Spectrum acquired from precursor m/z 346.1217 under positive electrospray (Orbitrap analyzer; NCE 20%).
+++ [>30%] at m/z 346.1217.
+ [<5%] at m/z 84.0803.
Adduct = [M+H]+
Formula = C17H19N3O3S
Name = 3-(piperidin-1-ylsulfonyl)-N-(pyridin-3-yl)benzamide
Smiles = O=C(Nc1cccnc1)c1cccc(S(=O)(=O)N2CCCCC2)c1
